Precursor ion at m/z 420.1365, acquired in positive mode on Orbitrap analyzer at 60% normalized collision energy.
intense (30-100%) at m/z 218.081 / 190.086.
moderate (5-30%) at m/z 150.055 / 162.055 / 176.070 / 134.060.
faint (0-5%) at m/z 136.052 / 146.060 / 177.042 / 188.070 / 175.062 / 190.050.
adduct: [M+H]+
candidate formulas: C20H19F2N3O5 (-0.1 ppm), C19H25F3NO2PS (-0.8 ppm), C19H22F4NO3P (+4.5 ppm), C11H27ClN7O4PS (+5.0 ppm); 95 CHNOPSFCl formulas within 5 ppm
formula: C20H19F2N3O5
rdbe: 12
smiles: O=C(Nc1ccc(OC(F)F)cc1)NC1CC(=O)N(c2ccc3c(c2)OCCO3)C1
